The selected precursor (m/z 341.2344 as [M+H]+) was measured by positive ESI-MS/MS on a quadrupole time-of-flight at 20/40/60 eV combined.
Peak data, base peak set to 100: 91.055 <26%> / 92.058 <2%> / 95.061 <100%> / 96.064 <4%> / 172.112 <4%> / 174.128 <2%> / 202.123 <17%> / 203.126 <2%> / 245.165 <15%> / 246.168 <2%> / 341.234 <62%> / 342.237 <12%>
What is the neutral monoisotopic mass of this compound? 340.2263. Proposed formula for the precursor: C20H29N4O+. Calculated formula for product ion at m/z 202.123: C13H16NO+. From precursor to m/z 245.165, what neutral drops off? C5H8N2. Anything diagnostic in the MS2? 91.055 = benzyl/tropylium. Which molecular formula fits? C20H28N4O. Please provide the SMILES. CCN(Cc1cnn(C)c1)C(=O)C1CCN(Cc2ccccc2)CC1. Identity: 1-benzyl-N-ethyl-N-[(1-methyl-1H-pyrazol-4-yl)methyl]piperidine-4-carboxamide.
